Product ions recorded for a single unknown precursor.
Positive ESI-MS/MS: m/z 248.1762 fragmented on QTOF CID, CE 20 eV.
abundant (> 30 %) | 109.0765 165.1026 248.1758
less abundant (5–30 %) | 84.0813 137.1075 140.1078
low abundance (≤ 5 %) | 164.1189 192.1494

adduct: [M+H-CH3OH]+
formula: C15H25N3O2
smiles: COC1(CNC(=O)C(C)Cc2c(C)n[nH]c2C)CCC1
name: 3-(3,5-dimethyl-1H-pyrazol-4-yl)-N-[(1-methoxycyclobutyl)methyl]-2-methylpropanamide
